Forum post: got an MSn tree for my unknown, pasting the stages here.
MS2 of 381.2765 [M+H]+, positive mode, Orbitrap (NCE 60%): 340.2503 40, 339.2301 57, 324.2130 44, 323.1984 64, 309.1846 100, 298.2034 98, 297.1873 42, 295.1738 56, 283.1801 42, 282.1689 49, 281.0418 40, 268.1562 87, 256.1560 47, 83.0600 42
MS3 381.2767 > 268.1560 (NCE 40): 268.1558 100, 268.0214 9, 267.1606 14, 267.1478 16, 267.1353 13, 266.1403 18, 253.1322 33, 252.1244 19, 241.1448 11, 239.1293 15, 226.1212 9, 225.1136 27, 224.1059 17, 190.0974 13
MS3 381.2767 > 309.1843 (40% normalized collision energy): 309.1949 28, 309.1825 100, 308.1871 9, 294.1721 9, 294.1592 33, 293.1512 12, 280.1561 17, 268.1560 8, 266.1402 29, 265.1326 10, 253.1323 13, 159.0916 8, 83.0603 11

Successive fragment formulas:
C22H33N6+ -(C7H15N)-> C15H18N5+
C22H33N6+ -(C5H12)-> C17H21N6+
Deduce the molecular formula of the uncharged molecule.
C22H32N6
Class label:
Pyrazolylpyridines
Can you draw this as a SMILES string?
CCCN(CCC)c1cc(C)nc2c(-c3cnc(N(C)C)cc3C)c(C)nn12
